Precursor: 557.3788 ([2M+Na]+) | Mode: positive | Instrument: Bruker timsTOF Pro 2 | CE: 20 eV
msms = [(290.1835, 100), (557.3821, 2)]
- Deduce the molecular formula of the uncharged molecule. C14H25N3O2
- Which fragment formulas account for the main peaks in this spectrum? 290.1835 C14H25N3NaO2+
